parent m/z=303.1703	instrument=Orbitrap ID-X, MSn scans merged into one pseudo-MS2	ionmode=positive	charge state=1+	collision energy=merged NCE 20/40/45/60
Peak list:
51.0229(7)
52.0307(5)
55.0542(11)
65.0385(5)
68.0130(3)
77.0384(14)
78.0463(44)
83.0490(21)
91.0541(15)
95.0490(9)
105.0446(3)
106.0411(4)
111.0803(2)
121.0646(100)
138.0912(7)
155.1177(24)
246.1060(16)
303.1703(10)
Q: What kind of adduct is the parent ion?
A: [M+H]+
Q: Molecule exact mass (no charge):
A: 302.1630
Q: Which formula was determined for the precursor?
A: C17H23N2O3+
Q: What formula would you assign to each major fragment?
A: 155.1177 C8H15N2O+; 121.0646 C8H9O+; 78.0463 C6H6+
Q: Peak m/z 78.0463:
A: C6H6+
Q: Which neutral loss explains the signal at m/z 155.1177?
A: C9H8O2
Q: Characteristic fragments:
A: 121.0646 = methoxybenzyl; 91.0541 = benzyl/tropylium; 77.0384 = phenyl
Q: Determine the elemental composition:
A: C17H22N2O3
Q: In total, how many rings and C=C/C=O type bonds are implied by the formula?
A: 8
Q: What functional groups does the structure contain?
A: amide; ketone; methoxy; benzene ring
Q: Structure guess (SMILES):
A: c1cc(CC(=O)NNC2=CC(=O)CC(C)(C)C2)ccc1OC
